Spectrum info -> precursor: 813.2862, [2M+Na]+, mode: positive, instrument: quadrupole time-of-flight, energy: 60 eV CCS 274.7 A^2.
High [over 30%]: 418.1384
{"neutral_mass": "395.1481", "formula": "C21H21N3O5", "smiles": "CCCNC(=O)C1CN(C(=O)Cn2c(=O)oc3ccccc32)c2ccccc2O1"}
